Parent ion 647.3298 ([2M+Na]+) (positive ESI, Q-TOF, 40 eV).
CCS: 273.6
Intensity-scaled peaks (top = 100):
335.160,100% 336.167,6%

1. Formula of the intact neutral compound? C16H20N6O
